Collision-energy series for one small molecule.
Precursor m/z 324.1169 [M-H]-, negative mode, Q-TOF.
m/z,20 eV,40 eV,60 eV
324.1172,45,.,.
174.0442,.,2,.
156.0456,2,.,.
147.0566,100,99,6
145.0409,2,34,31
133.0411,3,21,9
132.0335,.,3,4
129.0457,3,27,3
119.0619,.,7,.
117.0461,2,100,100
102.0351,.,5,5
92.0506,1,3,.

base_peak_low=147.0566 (C8H7N2O-); base_peak_high=117.0461 (C7H5N2-)
Question: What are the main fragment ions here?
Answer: 147.0566 C8H7N2O-; 145.0409 C8H5N2O-; 133.0411 C7H5N2O-; 129.0457 C8H5N2-; 117.0461 C7H5N2-
Question: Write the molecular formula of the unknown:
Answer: C15H17F2N3O3
Question: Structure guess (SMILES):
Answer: O=C1CN(C(=O)CN2CC(F)(F)CC2CO)c2ccccc2N1
